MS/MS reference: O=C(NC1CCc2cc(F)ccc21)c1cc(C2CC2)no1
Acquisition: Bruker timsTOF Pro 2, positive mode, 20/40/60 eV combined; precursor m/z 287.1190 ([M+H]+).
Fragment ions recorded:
135.0612	100	C9H8F+
153.0666	50	C7H9N2O2+
287.1192	47	C16H16FN2O2+
115.0552	26
133.0454	16	C9H6F+
109.0456	14	C7H6F+
82.0659	5	C5H8N+
110.0606	4
80.0504	3
108.0449	3	C6H6NO+
Collision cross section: 175.6
